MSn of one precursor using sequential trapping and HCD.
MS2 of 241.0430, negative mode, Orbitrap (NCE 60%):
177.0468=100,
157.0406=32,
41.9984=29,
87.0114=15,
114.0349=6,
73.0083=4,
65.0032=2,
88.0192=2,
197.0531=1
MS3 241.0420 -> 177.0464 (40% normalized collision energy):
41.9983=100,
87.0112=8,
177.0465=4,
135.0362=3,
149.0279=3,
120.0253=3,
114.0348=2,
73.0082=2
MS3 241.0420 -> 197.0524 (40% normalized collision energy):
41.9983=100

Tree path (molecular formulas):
C10H7F2N2O3- -(CHFO2)-> C9H6FN2O-
C10H7F2N2O3- -(CO2)-> C9H7F2N2O-
Q: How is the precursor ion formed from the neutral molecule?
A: [M-H]-
Q: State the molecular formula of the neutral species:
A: C10H8F2N2O3
Q: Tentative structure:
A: C1(=O)NCCN1c1cc(C(=O)O)c(F)cc1F
